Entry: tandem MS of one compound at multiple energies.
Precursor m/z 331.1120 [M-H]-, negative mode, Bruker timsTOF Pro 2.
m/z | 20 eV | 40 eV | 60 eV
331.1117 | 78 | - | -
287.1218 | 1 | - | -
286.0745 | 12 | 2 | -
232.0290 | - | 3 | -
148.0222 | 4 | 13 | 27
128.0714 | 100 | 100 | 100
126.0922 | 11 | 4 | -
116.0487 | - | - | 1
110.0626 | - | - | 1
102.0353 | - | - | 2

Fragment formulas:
148.0222 C8H6NS-; 128.0714 C6H10NO2-; 126.0922 C7H12NO-
Elemental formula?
C17H20N2O3S
Q: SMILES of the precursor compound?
O=C(O)C1CCCCN1C(=O)CCCc1nc2ccccc2s1
